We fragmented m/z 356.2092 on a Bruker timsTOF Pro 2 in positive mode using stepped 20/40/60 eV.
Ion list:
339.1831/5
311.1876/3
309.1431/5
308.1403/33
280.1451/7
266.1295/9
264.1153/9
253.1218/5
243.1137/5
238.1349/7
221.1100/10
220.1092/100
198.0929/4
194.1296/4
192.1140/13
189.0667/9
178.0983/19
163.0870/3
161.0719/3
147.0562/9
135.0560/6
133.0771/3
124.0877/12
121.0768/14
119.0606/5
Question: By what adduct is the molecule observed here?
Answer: [M+H]+
Question: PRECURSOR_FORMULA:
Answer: C19H26N5O2+
Question: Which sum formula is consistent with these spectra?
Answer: C19H25N5O2
Question: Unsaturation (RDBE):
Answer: 10
Question: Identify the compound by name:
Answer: N-[3-(aminomethyl)-5-methylphenyl]-1-methyl-2-(1-methyl-1H-pyrazol-4-yl)-6-oxopiperidine-3-carboxamide
Question: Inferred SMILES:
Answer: Cc1cc(CN)cc(NC(=O)C2CCC(=O)N(C)C2c2cnn(C)c2)c1
